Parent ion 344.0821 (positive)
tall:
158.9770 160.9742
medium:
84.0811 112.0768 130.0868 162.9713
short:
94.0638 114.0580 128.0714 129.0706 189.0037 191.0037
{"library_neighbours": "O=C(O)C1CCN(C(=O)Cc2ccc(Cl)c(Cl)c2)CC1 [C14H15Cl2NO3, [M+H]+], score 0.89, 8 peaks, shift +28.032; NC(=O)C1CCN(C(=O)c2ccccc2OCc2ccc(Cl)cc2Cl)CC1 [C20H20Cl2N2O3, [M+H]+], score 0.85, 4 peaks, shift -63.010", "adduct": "[M+H]+", "candidate_formulas": "C16H19Cl2NO3 (+1.8 ppm), C11H21NO7S2 (-3.3 ppm), C22H14ClNO (-4.6 ppm), C11H19Cl2F4NO2 (+5.6 ppm), C12H9N9O4 (-8.5 ppm); 94 CHNOPSFCl formulas within 10 ppm", "formula": "C16H19Cl2NO3", "diagnostic_ions": "84.0811 = tetrahydropyridinium (piperidine type)", "smiles": "CC(Cc1ccc(Cl)cc1Cl)C(=O)N1CCC(C(=O)O)CC1", "instrument": "Bruker timsTOF Pro 2", "collision_energy": "40 eV", "ccs": "173.2"}
